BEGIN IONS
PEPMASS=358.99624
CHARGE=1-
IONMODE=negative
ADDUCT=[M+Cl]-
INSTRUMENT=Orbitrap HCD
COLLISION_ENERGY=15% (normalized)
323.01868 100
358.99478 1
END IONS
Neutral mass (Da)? 324.0272. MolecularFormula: C10H16N2O4S3. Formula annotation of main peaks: 323.01868 C10H15N2O4S3-. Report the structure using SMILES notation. CCNC1CC(C)S(=O)(=O)c2sc(S(N)(=O)=O)cc21. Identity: dorzolamide.
